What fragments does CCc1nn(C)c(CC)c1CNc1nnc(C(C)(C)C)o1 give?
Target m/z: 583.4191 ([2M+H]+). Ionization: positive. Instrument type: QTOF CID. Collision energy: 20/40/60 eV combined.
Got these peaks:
moz=151.124 | ab=100
moz=178.075 | ab=7
moz=288.183 | ab=65
moz=583.423 | ab=12
CCS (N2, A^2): 246.9
